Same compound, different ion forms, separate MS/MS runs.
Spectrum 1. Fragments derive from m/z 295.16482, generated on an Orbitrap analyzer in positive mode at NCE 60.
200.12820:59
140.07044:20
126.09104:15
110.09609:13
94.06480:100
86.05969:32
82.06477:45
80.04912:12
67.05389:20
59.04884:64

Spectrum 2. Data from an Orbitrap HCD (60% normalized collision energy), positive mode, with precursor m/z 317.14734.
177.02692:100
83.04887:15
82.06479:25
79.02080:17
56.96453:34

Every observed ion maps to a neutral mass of 294.1575 from 295.16482 as [M+H]+, 294.1581 from 317.14734 as [M+Na]+.
{"formula": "C15H22N2O4", "fragments": "from the [M+H]+ precursor, 200.12820 C10H18NO3+, 94.06480 C6H8N+, 86.05969 C4H8NO+, 82.06477 C5H8N+, 59.04884 C3H7O+", "smiles": "CCOCC(=O)N1CC(OC)CC1COc1cccnc1"}
